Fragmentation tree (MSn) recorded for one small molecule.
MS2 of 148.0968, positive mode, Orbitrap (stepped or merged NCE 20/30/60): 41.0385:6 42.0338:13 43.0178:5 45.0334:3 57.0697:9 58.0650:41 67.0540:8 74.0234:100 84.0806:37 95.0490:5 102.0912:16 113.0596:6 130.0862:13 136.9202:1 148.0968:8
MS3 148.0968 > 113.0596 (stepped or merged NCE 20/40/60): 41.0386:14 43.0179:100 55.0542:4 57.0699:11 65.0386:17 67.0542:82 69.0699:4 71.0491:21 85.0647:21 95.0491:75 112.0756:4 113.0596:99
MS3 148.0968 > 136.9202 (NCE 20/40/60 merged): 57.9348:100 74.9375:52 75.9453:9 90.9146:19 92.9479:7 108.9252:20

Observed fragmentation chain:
C6H14NO3+ -(H5NO)-> C6H9O2+
1. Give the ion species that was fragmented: [M+H]+
2. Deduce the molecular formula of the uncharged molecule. C6H13NO3
3. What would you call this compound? Hydroxyisoleucine
4. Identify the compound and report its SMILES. CC(O)C(C)C(N)C(=O)O
5. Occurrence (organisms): Trigonella foenum-graecum
